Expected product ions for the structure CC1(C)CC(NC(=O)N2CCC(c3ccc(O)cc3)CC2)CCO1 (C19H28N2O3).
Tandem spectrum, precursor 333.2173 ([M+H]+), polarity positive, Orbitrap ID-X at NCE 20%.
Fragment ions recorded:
Large: m/z 221.129 [C12H17N2O2+]
Medium: m/z 56.049 [C3H6N+],95.085 [C7H11+],204.102 [C12H14NO2+],333.218 [C19H29N2O3+]
Small: m/z 113.096 [C7H13O+],178.123 [C11H16NO+],277.155 [C15H21N2O3+]
